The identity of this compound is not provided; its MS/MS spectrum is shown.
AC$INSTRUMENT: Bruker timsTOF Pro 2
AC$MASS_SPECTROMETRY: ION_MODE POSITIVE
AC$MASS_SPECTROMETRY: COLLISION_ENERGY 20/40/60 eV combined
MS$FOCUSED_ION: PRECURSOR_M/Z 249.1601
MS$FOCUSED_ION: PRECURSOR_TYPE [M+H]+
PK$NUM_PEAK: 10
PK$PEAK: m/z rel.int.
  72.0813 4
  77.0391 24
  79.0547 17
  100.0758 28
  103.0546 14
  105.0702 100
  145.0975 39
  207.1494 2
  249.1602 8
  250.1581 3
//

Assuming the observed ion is [M+H]+, M is 249.1601 - 1.0073 = 248.1528 Da.
7 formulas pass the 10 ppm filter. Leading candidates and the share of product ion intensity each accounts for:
C7H20N8S -1.4 ppm, 9%
C14H20N2O2 +1.4 ppm, 99%
C11H21FN2O3 -3.2 ppm, 31%
C7H17FN8O +7.6 ppm, 71%
Taking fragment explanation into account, C14H20N2O2 ranks highest (+1.4 ppm; RDBE 6).
MS2 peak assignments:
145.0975 C6H13N2O2+, loss of C8H8
105.0702 C8H9+, loss of C6H12N2O2
103.0546 C8H7+, loss of C6H14N2O2
100.0758 C5H10NO+, loss of C9H11NO; methylene-morpholinium
79.0547 C6H7+, loss of C8H14N2O2
77.0391 C6H5+, loss of C8H16N2O2; phenyl
72.0813 C4H10N+, loss of C10H11NO2
Parts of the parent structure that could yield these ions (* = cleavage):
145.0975 *N1CC(C)OC(C(N)=O)C1
105.0702 *C(C)c1ccccc1
103.0546 *C(C)c1ccccc1
100.0758 *C1CN(*)CC(C)O1
Final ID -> CC1CN(C(C)c2ccccc2)CC(C(N)=O)O1 | C14H20N2O2
